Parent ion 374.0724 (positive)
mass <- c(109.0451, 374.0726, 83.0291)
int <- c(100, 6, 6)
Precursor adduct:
[M+H]+
Mass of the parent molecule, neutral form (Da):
373.0645
Formula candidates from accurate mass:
C8H20Cl2F2N5O3P (+0.6 ppm), C10H20ClN5O4S2 (+1.6 ppm), C16H12FN5O3S (+1.7 ppm), C16H21ClNO3PS (-4.6 ppm), C15H20ClN3O2S2 (-9.2 ppm); 149 CHNOPSFCl formulas within 10 ppm
Which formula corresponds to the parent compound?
C16H12FN5O3S
Peak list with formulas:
109.0451 C7H6F+
How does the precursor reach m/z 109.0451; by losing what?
C9H7N5O3S
Which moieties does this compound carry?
amide, sulfonamide, benzene ring, aryl fluoride
Proposed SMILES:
O=C(NCc1ccc(F)cc1)c1nc2n(n1)-c1ccccc1S(=O)(=O)N2
MS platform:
Bruker timsTOF Pro 2
Energy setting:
stepped 20/40/60 eV
Collision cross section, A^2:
187.6
